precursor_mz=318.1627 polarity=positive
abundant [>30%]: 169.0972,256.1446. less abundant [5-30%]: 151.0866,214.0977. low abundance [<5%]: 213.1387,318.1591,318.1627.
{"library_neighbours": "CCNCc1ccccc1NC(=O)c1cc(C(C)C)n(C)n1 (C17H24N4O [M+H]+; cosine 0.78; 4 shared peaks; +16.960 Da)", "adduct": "[M+H]+", "formula": "C17H23N3OS", "smiles": "CCSCc1cccc(NC(=O)c2cc(C(C)C)n(C)n2)c1", "instrument": "Orbitrap ID-X", "collision_energy": "20% (normalized)"}
